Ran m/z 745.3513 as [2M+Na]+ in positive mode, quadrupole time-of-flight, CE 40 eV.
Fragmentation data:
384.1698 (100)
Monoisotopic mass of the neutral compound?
361.1802
Q: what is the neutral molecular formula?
C19H24FN3O3
Annotate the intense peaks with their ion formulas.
384.1698 C19H24FN3NaO3+
